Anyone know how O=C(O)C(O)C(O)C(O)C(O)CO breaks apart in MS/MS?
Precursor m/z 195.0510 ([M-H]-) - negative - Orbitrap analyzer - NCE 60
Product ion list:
m/z | Rel. Int.
:--- | :---
59.0134 | 58
71.0135 | 12
72.9925 | 15
75.0083 | 100
